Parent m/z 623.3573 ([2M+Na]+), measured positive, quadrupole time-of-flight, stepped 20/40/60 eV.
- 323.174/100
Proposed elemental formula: C18H24N2O2. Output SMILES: CC1(O)CCOCC1C1CCCN1Cc1ccccc1C#N. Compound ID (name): 2-{[2-(4-hydroxy-4-methyloxan-3-yl)pyrrolidin-1-yl]methyl}benzonitrile.
